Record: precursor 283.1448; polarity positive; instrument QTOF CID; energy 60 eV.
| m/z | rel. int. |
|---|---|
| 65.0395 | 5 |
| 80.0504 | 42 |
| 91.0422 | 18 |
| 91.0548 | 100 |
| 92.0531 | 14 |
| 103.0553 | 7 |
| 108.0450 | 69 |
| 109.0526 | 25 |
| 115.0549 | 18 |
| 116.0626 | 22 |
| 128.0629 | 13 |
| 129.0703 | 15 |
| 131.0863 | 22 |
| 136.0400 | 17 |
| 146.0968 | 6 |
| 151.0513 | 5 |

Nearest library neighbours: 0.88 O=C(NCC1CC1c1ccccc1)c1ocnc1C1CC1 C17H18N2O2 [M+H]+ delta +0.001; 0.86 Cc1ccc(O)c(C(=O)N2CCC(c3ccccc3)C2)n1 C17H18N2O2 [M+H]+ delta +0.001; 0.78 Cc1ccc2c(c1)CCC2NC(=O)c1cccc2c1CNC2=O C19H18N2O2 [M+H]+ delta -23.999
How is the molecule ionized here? [M+H]+
MolecularFormula: C17H18N2O2
Write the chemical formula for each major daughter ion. 131.0863 C10H11+; 116.0626 C9H8+; 115.0549 C9H7+; 109.0526 C6H7NO+; 108.0450 C6H6NO+; 91.0548 C7H7+; 91.0422 C6H5N+; 80.0504 C5H6N+
Equivalents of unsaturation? 10
Structural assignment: Cc1cc(=O)[nH]cc1C(=O)N1CCCC1c1ccccc1
